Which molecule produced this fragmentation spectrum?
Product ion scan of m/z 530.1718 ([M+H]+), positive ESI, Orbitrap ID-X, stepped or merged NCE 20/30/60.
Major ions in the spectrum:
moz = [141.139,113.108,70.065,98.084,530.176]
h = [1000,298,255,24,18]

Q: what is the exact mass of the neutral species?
529.1647
Which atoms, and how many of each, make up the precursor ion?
C26H30Cl2N5O3+
Determine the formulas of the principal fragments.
141.139 C8H17N2+, 113.108 C6H13N2+, 70.065 C4H8N+
What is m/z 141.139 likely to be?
C8H17N2+
What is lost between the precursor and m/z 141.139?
C18H13Cl2N3O3
Give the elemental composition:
C26H29Cl2N5O3
Total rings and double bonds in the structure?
14
Structural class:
Quinolines and derivatives / Aminoquinolines and derivatives
Detected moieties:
methoxy; tertiary amine; aniline nitrogen; nitrile; benzene ring; pyridine; piperazine
Translate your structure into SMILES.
COc1cc(Nc2c(C#N)cnc3cc(OCCCN4CCN(C)CC4)c(OC)cc23)c(Cl)cc1Cl
Best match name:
Bosutinib
